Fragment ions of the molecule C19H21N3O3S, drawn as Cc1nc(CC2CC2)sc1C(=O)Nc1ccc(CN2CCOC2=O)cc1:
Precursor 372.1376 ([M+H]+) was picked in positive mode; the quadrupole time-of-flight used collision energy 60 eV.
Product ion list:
152.0536 100 C8H10NS+
180.0487 51 C9H10NOS+
108.0815 25 C7H10N+
112.0224 20 C5H6NS+
113.0301 12 C5H7NS+
158.0606 11 C10H8NO+
126.0014 7 C5H4NOS+
139.0091 6 C6H5NOS+
CCS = 183.9
